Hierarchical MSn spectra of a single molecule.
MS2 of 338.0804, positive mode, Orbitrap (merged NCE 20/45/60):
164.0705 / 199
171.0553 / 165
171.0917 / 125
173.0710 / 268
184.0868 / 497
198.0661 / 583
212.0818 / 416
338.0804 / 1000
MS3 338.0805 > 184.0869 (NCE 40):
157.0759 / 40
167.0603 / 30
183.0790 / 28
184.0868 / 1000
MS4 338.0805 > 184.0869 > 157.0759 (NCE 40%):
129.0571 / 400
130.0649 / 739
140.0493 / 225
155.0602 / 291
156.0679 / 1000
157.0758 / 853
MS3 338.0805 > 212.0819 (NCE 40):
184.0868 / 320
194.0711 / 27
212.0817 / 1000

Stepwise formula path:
C14H16N3O5S+ -(C3H6O5S)-> C11H10N3+ -(CHN)-> C10H9N2+
C14H16N3O5S+ -(C2H6O4S)-> C12H10N3O+
1. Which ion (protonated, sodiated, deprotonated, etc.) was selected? [M+H]+
2. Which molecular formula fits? C14H15N3O5S
3. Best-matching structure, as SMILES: CC(C(=O)Nc1cccc(-n2ccc(C(=O)O)n2)c1)S(C)(=O)=O
